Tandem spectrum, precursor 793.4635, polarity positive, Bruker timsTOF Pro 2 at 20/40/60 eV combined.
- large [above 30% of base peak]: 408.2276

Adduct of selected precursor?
[2M+Na]+
Formula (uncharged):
C22H31N3O3
